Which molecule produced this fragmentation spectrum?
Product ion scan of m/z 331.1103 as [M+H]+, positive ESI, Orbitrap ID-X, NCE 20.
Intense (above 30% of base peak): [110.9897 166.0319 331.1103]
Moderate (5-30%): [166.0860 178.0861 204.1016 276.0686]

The [M+H]+ assignment implies a neutral mass of 331.1103 - 1.0073 = 330.1030 Da.
39 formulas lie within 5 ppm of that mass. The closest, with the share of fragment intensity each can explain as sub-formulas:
C12H19ClN6OS +0.2 ppm, 86%
C11H19N6O2PS +0.7 ppm, 92%
C10H15FN8O2S +2.3 ppm, 92%
C17H18N2O3S -2.4 ppm, 100%
C10H18N8OS2 -4.5 ppm, 71%
Since C17H18N2O3S explains more fragment intensity than any rival, it was chosen (-2.4 ppm, RDBE 10).
Fragment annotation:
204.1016 C12H14NO2+, loss of C5H5NOS
178.0861 C10H12NO2+, loss of C7H7NOS
166.0860 C9H12NO2+, loss of C8H7NOS
166.0319 C8H8NOS+, loss of C9H11NO2
110.9897 C5H3OS+, loss of C12H16N2O2
Explained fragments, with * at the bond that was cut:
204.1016 *CC(C*)Oc1cc(C)n(C2CC2)c(=O)c1
178.0861 *C(*)Oc1cc(C)n(C2CC2)c(=O)c1
166.0860 *Oc1cc(C)n(C2CC2)c(=O)c1
166.0319 *C1CN(C(=O)c2ccsc2)C1
Correct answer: Cc1cc(OC2CN(C(=O)c3ccsc3)C2)cc(=O)n1C1CC1 with formula C17H18N2O3S
